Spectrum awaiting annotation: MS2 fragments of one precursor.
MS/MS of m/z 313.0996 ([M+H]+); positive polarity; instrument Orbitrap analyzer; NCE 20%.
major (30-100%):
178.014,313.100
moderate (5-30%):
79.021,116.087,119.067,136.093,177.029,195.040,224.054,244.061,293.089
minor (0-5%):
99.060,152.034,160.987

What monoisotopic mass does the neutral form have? 312.0922. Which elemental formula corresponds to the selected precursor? C14H15F2N2O4+. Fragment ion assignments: 244.061 C13H10NO4+; 195.040 C8H7N2O4+; 178.014 C8H4NO4+. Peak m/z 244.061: C13H10NO4+. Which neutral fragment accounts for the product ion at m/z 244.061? CH5F2N. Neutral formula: C14H14F2N2O4. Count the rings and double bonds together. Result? 8. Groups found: carboxylic acid, amide, furan. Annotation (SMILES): C=CCC(C)(NC(=O)c1cc2occ(C(=O)O)c2[nH]1)C(F)F.
